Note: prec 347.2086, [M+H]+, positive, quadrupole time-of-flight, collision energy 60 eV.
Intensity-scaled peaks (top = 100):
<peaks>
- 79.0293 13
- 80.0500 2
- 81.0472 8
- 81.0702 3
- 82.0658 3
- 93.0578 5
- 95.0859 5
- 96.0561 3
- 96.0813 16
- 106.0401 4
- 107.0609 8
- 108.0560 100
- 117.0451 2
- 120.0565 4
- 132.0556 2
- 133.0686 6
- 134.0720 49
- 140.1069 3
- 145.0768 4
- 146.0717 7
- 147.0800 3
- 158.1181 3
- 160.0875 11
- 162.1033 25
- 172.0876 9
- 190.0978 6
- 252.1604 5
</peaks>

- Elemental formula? C18H26N4O3
- Putative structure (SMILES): O=C(O)CCC1CCCN(C(=O)C2CCN(c3cnccn3)CC2)C1
